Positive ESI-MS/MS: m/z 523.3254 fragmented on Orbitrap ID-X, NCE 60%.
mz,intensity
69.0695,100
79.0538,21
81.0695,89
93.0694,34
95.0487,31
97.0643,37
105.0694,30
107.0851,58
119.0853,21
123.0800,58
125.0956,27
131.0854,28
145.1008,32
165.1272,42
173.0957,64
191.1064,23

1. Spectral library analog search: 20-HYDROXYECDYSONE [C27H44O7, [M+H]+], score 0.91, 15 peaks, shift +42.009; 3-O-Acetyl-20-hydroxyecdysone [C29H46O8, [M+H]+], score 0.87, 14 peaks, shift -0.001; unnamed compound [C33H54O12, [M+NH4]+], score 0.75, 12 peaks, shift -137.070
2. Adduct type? [M+H]+
3. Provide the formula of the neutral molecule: C29H46O8
4. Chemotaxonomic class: Lipids and lipid-like molecules > Steroids and steroid derivatives
5. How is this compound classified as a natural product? Terpenoids > Steroids
6. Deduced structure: CC(=O)OC1CC2(C)C(CC1O)C(=O)C=C1C2CCC2(C)C(C(C)(O)C(O)CCC(C)(C)O)CCC12O
7. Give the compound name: 2-O-Acetyl-20-hydroxyecdysone
